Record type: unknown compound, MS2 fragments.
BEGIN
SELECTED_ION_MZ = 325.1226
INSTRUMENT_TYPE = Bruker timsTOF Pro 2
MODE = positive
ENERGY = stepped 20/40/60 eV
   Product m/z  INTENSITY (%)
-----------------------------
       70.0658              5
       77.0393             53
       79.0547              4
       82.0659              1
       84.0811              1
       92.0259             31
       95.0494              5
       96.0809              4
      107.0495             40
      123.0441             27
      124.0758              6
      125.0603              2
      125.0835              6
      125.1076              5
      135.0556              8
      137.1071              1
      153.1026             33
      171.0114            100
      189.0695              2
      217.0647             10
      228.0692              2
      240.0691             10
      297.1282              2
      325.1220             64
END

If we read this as [M+H]+, the neutral should be 325.1226 - 1.0073 = 324.1153 Da.
Elemental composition C15H20N2O4S (+2.9 ppm, RDBE 7), picked from 61 formulas within 10 ppm.
Key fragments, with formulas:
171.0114 C7H7O3S+, loss of C8H14N2O
153.1026 C8H13N2O+, loss of C7H8O3S
107.0495 C7H7O+, loss of C8H14N2O3S
92.0259 C6H4O+, loss of C9H17N2O3S
77.0393 C6H5+, loss of C9H16N2O4S; phenyl
Annotation: N(C)(C1CCN(CC=C)C1=O)S(=O)(=O)c1ccc(OC)cc1, C15H20N2O4S
